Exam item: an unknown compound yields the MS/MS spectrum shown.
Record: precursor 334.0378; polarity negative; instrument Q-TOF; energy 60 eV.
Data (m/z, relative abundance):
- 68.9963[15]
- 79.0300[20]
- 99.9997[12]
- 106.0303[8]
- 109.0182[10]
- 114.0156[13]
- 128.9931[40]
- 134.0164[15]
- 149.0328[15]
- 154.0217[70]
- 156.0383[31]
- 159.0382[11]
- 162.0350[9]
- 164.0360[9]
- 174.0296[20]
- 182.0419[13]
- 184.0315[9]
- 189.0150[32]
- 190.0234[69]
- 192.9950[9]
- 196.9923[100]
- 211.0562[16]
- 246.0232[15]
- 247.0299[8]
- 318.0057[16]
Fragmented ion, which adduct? [M-H]-. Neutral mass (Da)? 335.0449. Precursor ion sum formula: C13H9ClF4N3O-. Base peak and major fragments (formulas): 318.0057 C12H5ClF4N3O-; 246.0232 C12H6ClFN3-; 190.0234 C6H3F3N3O-; 156.0383 C6H4F2N3-; 149.0328 C5H4F3N2-; 68.9963 CF3-. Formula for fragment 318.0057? C12H5ClF4N3O-. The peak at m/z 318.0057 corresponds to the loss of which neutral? CH4. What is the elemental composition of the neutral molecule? C13H10ClF4N3O. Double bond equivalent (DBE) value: 8. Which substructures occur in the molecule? amide, benzene ring, pyrazole, trifluoromethyl, aryl fluoride, aryl chloride. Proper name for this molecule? 3-chloro-N-[1,4-dimethyl-3-(trifluoromethyl)-1H-pyrazol-5-yl]-4-fluorobenzamide. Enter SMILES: Clc1cc(C(=O)Nc2c(C)c(C(F)(F)F)nn2C)ccc1F.
